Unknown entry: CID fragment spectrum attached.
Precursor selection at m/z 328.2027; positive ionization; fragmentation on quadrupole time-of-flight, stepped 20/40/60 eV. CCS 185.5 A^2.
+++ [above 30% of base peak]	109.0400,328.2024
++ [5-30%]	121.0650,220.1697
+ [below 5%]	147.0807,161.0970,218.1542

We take [M+H]+, so the intact neutral weighs 328.2027 - 1.0073 = 327.1954 Da.
formula_candidates=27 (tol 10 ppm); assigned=C19H25N3O2; error=+2.3 ppm; rdbe=9
Breaking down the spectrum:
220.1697 C14H22NO+, loss of C5H4N2O
121.0650 C8H9O+, loss of C11H17N3O; methoxybenzyl
109.0400 C5H5N2O+, loss of C14H21NO
Fragmentation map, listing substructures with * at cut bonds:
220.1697 *N1CCC(CCc2ccc(OC)cc2)CC1
121.0650 *Cc1ccc(OC)cc1
109.0400 *C(=O)c1cc(C)n[nH]1
Formula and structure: C19H25N3O2; COc1ccc(CCC2CCN(C(=O)c3cc(C)n[nH]3)CC2)cc1
